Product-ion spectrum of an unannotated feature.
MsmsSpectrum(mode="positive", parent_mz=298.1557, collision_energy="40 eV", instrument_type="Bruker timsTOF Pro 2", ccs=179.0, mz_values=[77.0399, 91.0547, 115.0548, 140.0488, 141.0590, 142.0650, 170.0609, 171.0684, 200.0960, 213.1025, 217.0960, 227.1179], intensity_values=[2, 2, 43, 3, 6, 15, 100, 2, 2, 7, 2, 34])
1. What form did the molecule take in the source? [M+H]+
2. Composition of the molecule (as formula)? C17H19N3O2
3. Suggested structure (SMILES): CC1C(=O)N(C)CCN1C(=O)c1ccc(C2(C#N)CC2)cc1
